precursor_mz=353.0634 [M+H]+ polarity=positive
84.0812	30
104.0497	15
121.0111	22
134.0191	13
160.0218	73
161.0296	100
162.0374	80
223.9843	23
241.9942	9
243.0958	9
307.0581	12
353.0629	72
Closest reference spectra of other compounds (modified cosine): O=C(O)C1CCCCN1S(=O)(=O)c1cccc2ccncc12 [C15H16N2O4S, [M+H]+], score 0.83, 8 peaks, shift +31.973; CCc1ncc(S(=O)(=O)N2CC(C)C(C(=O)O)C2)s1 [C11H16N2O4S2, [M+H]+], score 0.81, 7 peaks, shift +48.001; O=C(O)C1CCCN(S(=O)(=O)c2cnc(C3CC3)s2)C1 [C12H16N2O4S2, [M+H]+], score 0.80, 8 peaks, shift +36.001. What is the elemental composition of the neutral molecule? C15H16N2O4S2. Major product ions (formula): 162.0374 C9H8NS+, 161.0296 C9H7NS+, 160.0218 C9H6NS+. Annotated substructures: carboxylic acid; sulfonamide; benzene ring; piperidine; thiazole. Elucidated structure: O=C(O)C1CCCCN1S(=O)(=O)c1csc(-c2ccccc2)n1. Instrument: Bruker timsTOF Pro 2. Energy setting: 40 eV. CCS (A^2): 176.0.
